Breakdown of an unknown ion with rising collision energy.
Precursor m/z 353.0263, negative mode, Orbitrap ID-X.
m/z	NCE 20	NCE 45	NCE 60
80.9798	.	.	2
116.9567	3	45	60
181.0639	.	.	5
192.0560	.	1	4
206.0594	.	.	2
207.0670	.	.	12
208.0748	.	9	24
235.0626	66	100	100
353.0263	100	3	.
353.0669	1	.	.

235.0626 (C13H7N4O-) becomes the base peak at high energy, while 353.0263 (C17H10ClN4OS-) holds that role at low energy.
Q: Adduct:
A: [M-H]-
Q: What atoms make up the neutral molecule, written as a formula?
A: C17H11ClN4OS
Q: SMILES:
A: O=C(Nc1ccc(-c2nc3ccncc3[nH]2)cc1)c1cc(Cl)cs1
